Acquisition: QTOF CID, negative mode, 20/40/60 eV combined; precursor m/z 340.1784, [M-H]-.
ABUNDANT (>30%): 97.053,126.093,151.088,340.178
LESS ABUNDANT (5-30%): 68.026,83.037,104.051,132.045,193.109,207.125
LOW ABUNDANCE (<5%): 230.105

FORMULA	C18H23N5O2
SMILES	CC(CC(=O)Nc1ncn(CC(=O)NCc2ccccc2)n1)C1CC1
